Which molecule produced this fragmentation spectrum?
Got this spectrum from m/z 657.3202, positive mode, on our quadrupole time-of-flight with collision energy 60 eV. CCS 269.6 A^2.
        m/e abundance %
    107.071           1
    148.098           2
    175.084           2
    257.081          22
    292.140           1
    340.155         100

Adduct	[2M+Na]+
Formula	C16H20FN5O
Smiles	CN(Cc1ccccc1F)C(=O)c1cn(C2CCNCC2)nn1
Name	N-[(2-fluorophenyl)methyl]-N-methyl-1-(piperidin-4-yl)-1H-1,2,3-triazole-4-carboxamide
